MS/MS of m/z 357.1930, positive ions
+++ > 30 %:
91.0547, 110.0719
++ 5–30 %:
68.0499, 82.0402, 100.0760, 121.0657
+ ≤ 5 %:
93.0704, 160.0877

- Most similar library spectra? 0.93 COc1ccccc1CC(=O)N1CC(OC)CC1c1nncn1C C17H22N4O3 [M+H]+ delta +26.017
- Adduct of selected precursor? [M+H]+
- Composition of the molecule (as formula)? C19H24N4O3
- What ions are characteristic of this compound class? 91.0547 = benzyl/tropylium
- Structure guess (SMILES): COc1ccccc1CC(=O)N1CC(OC)CC1c1nnc2n1CCC2
- Which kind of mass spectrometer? Bruker timsTOF Pro 2
- Which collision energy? 60 eV
- CCS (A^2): 183.2
